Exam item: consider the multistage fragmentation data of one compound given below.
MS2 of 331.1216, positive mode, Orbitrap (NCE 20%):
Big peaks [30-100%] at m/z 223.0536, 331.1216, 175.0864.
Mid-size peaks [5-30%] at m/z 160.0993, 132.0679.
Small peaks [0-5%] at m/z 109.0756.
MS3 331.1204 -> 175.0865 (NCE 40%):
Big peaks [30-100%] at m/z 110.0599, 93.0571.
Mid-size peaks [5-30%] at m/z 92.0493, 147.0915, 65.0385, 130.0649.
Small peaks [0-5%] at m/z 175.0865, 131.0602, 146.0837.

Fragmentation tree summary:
C16H19N4O2S+ -(C6H8N2OS)-> C10H11N2O+
adduct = [M+H]+
formula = C16H18N4O2S
smiles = Cc1nc2n(c(=O)c1C)C(CC(=O)NCc1ccccn1)CS2
